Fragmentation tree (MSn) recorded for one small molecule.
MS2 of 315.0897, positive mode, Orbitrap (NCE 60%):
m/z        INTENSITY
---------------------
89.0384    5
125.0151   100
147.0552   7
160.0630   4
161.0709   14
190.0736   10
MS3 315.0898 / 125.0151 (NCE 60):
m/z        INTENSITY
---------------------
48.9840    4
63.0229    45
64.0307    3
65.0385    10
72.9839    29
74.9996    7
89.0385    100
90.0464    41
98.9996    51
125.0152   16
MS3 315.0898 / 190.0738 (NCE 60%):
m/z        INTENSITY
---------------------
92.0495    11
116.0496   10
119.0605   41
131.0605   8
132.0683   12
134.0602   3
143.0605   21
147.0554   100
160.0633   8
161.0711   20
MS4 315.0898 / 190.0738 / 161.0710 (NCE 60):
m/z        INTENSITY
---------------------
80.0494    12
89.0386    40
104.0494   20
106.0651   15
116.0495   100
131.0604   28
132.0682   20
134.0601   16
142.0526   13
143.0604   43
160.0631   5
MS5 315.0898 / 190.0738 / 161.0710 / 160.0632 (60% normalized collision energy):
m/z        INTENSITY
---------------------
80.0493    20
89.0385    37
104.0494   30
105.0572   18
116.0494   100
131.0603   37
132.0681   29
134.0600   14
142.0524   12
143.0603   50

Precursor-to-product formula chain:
C17H16ClN2O2+, minus C10H10N2O2 gives C7H6Cl+
C17H16ClN2O2+, minus C7H6Cl gives C10H10N2O2+, minus CHO gives C9H9N2O+, minus H gives C9H8N2O+
How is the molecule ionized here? [M+H]+. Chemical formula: C17H15ClN2O2. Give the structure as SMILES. COc1cc(N)c2nc(OCc3cccc(Cl)c3)ccc2c1.
